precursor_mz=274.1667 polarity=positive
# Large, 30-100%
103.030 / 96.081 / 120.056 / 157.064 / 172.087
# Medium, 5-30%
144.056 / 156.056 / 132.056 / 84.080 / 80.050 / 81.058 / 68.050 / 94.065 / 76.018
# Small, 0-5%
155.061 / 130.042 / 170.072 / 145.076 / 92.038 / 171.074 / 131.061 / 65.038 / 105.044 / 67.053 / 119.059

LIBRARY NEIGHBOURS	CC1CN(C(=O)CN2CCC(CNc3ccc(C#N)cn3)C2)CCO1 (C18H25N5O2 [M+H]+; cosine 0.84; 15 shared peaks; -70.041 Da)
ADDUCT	[M+H]+
FORMULA	C14H19N5O
FRAGMENTS	172.087 C10H10N3+, 156.056 C9H6N3+, 144.056 C8H6N3+, 132.056 C7H6N3+, 120.056 C6H6N3+, 103.030 C6H3N2+, 96.081 C6H10N+, 84.080 C5H10N+
DIAGNOSTIC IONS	84.080 = tetrahydropyridinium (piperidine type)
GROUPS	amide; tertiary amine; nitrile; pyridine; piperidine
SMILES	CNC(=O)CN1CCC(Nc2ccc(C#N)cn2)CC1
INSTRUMENT	Bruker timsTOF Pro 2
COLLISION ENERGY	60 eV
CCS	167.1
